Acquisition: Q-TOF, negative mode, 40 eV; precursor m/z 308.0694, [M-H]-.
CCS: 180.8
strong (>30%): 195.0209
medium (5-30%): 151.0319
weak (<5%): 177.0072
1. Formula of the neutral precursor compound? C15H16ClNO4
2. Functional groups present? carboxylic acid, amide, benzene ring, morpholine, aryl chloride
3. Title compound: 4-[2-(3-chlorophenyl)cyclopropanecarbonyl]morpholine-3-carboxylic acid
4. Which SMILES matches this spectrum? O=C(O)C1COCCN1C(=O)C1CC1c1cccc(Cl)c1
